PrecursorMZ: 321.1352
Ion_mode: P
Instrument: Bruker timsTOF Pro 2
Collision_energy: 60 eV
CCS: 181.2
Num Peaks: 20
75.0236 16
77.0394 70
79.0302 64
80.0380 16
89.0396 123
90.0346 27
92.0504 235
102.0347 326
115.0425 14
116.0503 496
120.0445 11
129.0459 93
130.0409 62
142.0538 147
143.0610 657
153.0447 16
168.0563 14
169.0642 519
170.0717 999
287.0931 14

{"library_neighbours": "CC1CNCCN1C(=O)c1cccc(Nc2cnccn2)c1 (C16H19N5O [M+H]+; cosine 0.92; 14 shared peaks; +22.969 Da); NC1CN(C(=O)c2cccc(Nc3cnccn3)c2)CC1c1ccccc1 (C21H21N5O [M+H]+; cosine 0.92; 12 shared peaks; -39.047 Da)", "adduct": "[M+H]+", "neutral_mass": "320.1273", "formula": "C18H16N4O2", "fragments": "170.0717 C10H8N3+; 102.0347 C7H4N+; 92.0504 C6H6N+", "diagnostic_ions": "77.0394 = phenyl", "rdbe": "13", "groups": "amide, methoxy, aniline nitrogen, benzene ring", "smiles": "COc1ccccc1NC(=O)c1cccc(Nc2cnccn2)c1"}
